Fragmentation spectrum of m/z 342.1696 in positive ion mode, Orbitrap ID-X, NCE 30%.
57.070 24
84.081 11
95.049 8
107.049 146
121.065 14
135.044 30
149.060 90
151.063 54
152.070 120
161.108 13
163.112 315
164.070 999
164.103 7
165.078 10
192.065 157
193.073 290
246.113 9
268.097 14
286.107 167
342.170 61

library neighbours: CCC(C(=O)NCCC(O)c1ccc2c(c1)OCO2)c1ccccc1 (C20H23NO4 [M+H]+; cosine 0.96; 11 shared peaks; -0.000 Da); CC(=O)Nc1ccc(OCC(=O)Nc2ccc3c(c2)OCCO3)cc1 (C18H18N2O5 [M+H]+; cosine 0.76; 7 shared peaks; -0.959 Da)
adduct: [M+H]+
candidate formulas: C10H21F2N7O4 (0.0 ppm), C20H23NO4 (-1.1 ppm), C21H24FNS (+2.9 ppm), C13H20FN7O3 (+3.4 ppm), C14H29Cl2N3O2 (-4.0 ppm); 22 CHNOPSFCl formulas within 5 ppm
formula: C20H23NO4
smiles: CCC(C)c1ccc(OCC(=O)Nc2ccc3c(c2)OCCO3)cc1
name: 2-(4-sec-butylphenoxy)-N-(2,3-dihydro-1,4-benzodioxin-6-yl)acetamide
